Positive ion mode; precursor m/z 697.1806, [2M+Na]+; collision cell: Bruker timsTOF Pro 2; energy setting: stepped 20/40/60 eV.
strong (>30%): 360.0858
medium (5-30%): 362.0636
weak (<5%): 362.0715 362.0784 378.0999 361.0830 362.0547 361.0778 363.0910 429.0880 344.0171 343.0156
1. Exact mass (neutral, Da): 337.0959
2. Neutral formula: C14H18F3NO3S
3. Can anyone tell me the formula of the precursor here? C28H36F6N2NaO6S2+
